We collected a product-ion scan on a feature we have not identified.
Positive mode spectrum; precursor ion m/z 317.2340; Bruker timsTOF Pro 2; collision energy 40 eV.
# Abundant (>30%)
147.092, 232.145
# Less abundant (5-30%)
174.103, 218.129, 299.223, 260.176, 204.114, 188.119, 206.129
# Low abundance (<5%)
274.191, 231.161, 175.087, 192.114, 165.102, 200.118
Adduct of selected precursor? [M+H]+. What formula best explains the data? C18H28N4O. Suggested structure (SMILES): CC(C)C1CN(C)CCN1C(=O)c1cc(N2CCCC2)ccn1.
